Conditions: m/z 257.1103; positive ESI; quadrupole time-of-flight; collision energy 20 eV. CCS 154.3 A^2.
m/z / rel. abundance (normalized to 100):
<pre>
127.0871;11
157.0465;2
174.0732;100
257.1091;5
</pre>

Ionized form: [M+H]+. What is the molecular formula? C12H14F2N2O2. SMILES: C=CCNC(=O)NCCOc1ccc(F)cc1F. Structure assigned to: 1-[2-(2,4-difluorophenoxy)ethyl]-3-(prop-2-en-1-yl)urea.
